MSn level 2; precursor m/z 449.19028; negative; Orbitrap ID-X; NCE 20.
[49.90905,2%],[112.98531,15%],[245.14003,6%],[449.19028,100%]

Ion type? [M-H]-
Which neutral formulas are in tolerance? C17H32FN6O3PS (-0.6 ppm), C16H36FN2O7PS (+2.4 ppm), C21H25F3N6O2 (-3.4 ppm), C19H34ClF3O6 (-4.5 ppm); 95 CHNOPSFCl formulas within 5 ppm
Give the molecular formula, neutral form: C21H25F3N6O2
Label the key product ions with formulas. 245.14003 C13H17N4O-
Class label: Organoheterocyclic compounds > Pyridopyrimidines
Inferred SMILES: CCC(=O)N1CCC(Nc2ncnc3c2CN(c2cnc(OC)c(C(F)(F)F)c2)CC3)C1
Library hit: Leniolisib
